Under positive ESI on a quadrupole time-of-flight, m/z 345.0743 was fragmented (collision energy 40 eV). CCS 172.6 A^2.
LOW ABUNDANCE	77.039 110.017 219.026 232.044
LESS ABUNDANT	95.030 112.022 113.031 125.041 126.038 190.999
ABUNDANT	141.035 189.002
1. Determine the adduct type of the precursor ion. [M+H]+
2. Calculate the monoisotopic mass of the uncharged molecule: 344.0665
3. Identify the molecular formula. C14H17FN2O3S2
4. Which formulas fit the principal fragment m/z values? 232.044 C9H11FNO3S+, 189.002 C7H6FO3S+, 125.041 C7H6FO+, 112.022 C5H6NS+, 110.017 C6H3FO+, 95.030 C6H4F+
5. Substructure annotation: methoxy; sulfonamide; benzene ring; thiazole; aryl fluoride
6. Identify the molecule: 2-fluoro-4-methoxy-N-methyl-N-[2-(5-methyl-1,3-thiazol-2-yl)ethyl]benzene-1-sulfonamide
7. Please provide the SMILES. COc1ccc(S(=O)(=O)N(C)CCc2ncc(C)s2)c(F)c1
